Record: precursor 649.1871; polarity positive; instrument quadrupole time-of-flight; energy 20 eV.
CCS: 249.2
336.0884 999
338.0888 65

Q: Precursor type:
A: [2M+Na]+
Q: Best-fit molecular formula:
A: C14H19NO5S
Q: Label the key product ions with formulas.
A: 336.0884 C14H19NNaO5S+
Q: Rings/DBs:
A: 6
